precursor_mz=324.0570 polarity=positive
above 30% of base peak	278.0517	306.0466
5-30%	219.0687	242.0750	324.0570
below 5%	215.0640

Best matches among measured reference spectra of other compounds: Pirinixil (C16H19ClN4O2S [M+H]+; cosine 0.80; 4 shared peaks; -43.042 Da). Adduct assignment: [M+H]+. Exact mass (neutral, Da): 323.0495. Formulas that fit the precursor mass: C6H16Cl2FN7OS (-0.3 ppm), C14H14ClN3O2S (+0.6 ppm), C11H9N5O7 (-1.5 ppm), C9H15Cl2N7S (+3.3 ppm), C10H12F3N5S2 (+3.4 ppm); 43 CHNOPSFCl formulas within 5 ppm. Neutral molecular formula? C14H14ClN3O2S. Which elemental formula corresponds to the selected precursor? C14H15ClN3O2S+. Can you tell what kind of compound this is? Aryl thioethers. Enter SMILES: Cc1cccc(Nc2cc(Cl)nc(SCC(=O)O)n2)c1C. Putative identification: Pirinixic acid. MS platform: Orbitrap ID-X. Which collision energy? 30% (normalized).
